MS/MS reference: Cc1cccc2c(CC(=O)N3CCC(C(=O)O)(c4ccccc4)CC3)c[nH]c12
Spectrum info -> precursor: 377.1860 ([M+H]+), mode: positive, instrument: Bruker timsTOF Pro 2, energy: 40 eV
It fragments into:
144.0814|100 "C10H10N+"; 160.1126|26 "C11H14N+"; 206.1185|14 "C12H16NO2+"; 143.0864|3 "C11H11+"
